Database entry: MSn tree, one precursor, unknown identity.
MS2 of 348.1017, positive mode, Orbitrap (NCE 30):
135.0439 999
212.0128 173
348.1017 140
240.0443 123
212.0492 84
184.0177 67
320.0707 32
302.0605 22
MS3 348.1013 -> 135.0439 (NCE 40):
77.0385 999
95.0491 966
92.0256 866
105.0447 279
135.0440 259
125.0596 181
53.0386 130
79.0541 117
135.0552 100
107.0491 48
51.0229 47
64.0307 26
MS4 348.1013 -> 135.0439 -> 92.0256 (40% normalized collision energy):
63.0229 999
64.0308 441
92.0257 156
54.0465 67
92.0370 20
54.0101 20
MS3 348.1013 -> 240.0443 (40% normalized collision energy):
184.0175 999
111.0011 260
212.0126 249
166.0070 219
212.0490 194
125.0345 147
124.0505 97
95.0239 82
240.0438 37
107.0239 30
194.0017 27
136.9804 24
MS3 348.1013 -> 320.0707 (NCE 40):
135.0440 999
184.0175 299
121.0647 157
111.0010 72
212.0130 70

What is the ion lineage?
C16H18N3O4S+ -(C8H11N3O2S)-> C8H7O2+ -(C2H3O)-> C6H4O+
C16H18N3O4S+ -(C7H8O)-> C9H10N3O3S+
C16H18N3O4S+ -(C2H4)-> C14H14N3O4S+
- Which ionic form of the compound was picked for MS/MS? [M+H]+
- Molecular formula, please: C16H17N3O4S
- Report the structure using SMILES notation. CCOC(=O)c1cnc(SCC(=O)c2ccc(OC)cc2)nc1N
